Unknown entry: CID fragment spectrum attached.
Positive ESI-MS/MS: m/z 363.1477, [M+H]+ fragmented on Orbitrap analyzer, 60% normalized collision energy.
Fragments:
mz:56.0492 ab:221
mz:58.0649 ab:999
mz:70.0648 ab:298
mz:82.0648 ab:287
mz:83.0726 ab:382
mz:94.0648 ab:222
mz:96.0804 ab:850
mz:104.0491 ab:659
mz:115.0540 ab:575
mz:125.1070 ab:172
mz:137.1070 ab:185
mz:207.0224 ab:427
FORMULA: C17H22N4O3S
SMILES: CN1CCC2OCCN(S(=O)(=O)c3cnn(-c4ccccc4)c3)C2C1
